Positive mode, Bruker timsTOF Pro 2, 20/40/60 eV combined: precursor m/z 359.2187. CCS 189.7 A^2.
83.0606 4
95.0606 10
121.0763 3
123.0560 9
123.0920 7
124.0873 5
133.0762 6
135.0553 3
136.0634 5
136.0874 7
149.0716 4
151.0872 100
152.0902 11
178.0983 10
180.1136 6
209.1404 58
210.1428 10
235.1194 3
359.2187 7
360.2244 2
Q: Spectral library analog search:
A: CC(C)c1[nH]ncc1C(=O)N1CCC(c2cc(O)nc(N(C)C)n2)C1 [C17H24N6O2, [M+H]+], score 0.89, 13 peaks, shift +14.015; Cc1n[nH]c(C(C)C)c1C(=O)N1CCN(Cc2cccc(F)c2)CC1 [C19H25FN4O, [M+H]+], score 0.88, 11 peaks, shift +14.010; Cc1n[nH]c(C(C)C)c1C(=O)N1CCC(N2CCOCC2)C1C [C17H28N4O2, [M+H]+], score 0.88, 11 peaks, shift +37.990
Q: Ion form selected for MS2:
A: [M+H]+
Q: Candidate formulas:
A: C18H26N6O2 (-0.8 ppm), C13H29F3N6S (-3.4 ppm), C12H28F2N6O4 (-7.2 ppm), C15H29F3N2O4 (+9.7 ppm); 40 CHNOPSFCl formulas within 10 ppm
Q: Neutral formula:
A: C18H26N6O2
Q: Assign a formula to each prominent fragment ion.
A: 209.1404 C10H17N4O+; 178.0983 C9H12N3O+; 151.0872 C8H11N2O+; 136.0874 C7H10N3+; 133.0762 C8H9N2+; 123.0920 C7H11N2+; 123.0560 C6H7N2O+; 95.0606 C5H7N2+
Q: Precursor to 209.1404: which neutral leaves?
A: C8H10N2O
Q: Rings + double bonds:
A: 9
Q: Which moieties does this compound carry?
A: amide, pyrrolidine, pyrazole
Q: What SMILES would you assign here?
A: CNC(=O)C1CN(C(=O)c2c(C)n[nH]c2C(C)C)CC1c1cnn(C)c1
